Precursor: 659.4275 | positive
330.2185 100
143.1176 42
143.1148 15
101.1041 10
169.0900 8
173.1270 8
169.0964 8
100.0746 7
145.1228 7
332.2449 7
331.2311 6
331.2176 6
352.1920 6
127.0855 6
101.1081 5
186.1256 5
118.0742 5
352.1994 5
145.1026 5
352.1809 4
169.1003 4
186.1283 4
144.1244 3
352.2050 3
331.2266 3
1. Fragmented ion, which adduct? [2M+H]+
2. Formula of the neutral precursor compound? C19H27N3O2
3. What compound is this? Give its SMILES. CC(=O)N1CCCN(C(=O)NCC2(c3ccccc3C)CC2)CC1
4. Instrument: Bruker timsTOF Pro 2
5. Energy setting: 40 eV
6. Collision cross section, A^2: 253.6
